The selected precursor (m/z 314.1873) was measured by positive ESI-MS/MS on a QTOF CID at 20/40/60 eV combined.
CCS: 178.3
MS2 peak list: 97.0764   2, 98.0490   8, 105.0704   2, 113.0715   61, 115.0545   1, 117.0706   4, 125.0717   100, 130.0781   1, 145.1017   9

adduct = [M+H]+
neutral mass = 313.1790
precursor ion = C18H24N3O2+
fragments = 145.1017 C11H13+, 125.0717 C6H9N2O+, 117.0706 C9H9+, 113.0715 C5H9N2O+, 98.0490 C4H6N2O+
formula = C18H23N3O2
rdbe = 9
groups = amide, methoxy, benzene ring, pyrazole
smiles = COc1nn(C)cc1CNC(=O)C1(c2cccc(C)c2)CCC1
name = N-[(3-methoxy-1-methyl-1H-pyrazol-4-yl)methyl]-1-(3-methylphenyl)cyclobutane-1-carboxamide
